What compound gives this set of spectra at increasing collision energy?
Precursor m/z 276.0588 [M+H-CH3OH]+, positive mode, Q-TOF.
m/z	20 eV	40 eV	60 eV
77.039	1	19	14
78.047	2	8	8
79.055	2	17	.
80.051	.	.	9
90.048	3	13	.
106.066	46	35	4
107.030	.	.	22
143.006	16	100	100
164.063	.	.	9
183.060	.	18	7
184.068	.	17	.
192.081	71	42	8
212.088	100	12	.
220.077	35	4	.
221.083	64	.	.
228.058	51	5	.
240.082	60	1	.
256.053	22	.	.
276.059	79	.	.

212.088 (C14H11FN+) is most intense at low collision energy but is overtaken by 143.006 (C7H5ClF+) at high collision energy.
Formula: C16H15ClFNO2
Name: 2-(2-chloro-6-fluorophenyl)-N-[3-(methoxymethyl)phenyl]acetamide
Smiles: COCc1cccc(NC(=O)Cc2c(F)cccc2Cl)c1
